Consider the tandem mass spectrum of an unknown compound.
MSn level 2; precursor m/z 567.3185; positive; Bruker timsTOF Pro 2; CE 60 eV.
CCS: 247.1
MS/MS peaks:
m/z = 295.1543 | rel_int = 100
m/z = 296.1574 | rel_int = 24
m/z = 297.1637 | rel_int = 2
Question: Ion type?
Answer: [2M+Na]+
Question: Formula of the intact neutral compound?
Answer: C15H20N4O
Question: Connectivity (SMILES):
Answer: n12cccnc1nc(C(=O)N(C)C1CCCCC1C)c2
